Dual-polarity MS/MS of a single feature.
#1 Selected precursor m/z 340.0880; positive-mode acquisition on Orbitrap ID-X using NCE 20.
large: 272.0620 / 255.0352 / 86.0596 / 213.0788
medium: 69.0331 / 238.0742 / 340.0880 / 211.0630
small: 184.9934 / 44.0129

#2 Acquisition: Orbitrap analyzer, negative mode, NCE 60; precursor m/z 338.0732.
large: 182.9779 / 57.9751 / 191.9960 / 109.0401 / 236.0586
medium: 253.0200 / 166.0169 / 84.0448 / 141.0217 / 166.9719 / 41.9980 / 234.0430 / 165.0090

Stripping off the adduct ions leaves 339.0807 from 340.0880 as [M+H]+; 339.0805 from 338.0732 as [M-H]-.
1. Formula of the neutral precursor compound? C15H18ClN3O2S
2. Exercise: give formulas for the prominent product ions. from the [M-H]- precursor, 253.0200 C11H10ClN2OS-, 84.0448 C4H6NO-, 57.9751 CNS-, 41.9980 CNO-
3. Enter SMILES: CCCC(=O)Nc1ccc(Cl)c(NC(=S)NC(=O)C2CC2)c1
